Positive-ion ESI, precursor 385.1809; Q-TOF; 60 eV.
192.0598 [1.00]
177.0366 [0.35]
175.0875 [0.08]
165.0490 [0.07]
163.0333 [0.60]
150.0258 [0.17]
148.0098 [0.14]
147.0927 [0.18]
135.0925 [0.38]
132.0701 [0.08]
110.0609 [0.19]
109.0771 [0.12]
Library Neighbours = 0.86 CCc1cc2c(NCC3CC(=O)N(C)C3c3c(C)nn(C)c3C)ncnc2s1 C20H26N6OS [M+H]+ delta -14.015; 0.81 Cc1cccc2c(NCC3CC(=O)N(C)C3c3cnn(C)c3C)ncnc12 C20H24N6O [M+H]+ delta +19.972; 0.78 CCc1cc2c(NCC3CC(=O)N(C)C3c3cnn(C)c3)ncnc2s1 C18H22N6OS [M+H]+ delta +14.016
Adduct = [M+H]+
Formula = C19H24N6OS
Fragments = 192.0598 C9H10N3S+, 163.0333 C8H7N2S+, 147.0927 C9H11N2+, 135.0925 C8H11N2+, 110.0609 C6H8NO+
Smiles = C1C(=O)N(C)C(c2cnn(C)c2C)C1CNc1ncnc2sc(CC)cc12
